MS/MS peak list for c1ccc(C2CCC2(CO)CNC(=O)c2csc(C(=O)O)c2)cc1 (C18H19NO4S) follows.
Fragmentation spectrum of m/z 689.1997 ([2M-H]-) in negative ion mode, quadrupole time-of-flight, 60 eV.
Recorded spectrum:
|| MZ || Intensity || Annotation ||
|| 300.1073 || 100.0 || C17H18NO2S- ||
|| 159.0809 || 60.9 || C11H11O- ||
|| 298.0919 || 17.3 || C17H16NO2S- ||
|| 178.0340 || 12.4 || C9H8NOS- ||
|| 126.0018 || 11.7 || C5H4NOS- ||
|| 282.0967 || 9.8 || C17H16NOS- ||
|| 196.0445 || 8.3 || C9H10NO2S- ||
|| 82.9962 || 5.7 || C4H3S- ||
Collision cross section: 254.2
